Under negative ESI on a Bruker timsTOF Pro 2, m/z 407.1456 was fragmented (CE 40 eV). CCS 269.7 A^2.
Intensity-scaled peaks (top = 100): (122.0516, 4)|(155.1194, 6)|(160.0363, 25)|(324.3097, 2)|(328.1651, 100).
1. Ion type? [M+Cl]-
2. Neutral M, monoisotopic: 372.1773
3. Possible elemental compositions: C15H28N6OS2 (-1.1 ppm), C15H20N10O2 (-2.3 ppm), C17H23F3N4O2 (-3.0 ppm), C11H28N6O6S (-7.8 ppm), C17H26F2N4OS (-9.0 ppm); 74 CHNOPSFCl formulas within 10 ppm
4. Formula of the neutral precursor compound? C17H23F3N4O2
5. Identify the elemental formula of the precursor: C17H23ClF3N4O2-
6. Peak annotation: 328.1651 C16H21F3N3O-; 155.1194 C8H15N2O-
7. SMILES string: CCCC(NC(N)=O)C(=O)NC1CCN(c2ccccc2C(F)(F)F)C1
8. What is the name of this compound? (2R)-2-(carbamoylamino)-N-{1-[2-(trifluoromethyl)phenyl]pyrrolidin-3-yl}pentanamide
